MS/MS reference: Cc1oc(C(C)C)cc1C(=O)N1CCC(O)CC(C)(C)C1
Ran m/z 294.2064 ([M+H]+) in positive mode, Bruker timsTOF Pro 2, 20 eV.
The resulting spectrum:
mz:
126.128; 151.076; 276.196; 294.207
int:
10; 100; 9; 66
